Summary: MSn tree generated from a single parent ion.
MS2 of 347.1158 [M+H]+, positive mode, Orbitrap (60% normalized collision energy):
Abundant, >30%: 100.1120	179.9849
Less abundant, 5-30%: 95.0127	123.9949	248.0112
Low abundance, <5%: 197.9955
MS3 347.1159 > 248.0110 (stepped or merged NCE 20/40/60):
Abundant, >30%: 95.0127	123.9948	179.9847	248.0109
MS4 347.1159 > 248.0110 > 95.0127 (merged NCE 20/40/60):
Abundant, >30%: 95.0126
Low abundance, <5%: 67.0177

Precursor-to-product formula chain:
C18H20ClN2O3+ -(C6H13N)-> C12H7ClNO3+ -(C7H4ClNO)-> C5H3O2+
Q: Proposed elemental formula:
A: C18H19ClN2O3
Q: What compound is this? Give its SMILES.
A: CC1CCN(C(=O)c2cc(Cl)ccc2NC(=O)c2ccco2)CC1
Q: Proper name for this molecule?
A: N-{4-chloro-2-[(4-methyl-1-piperidinyl)carbonyl]phenyl}-2-furamide
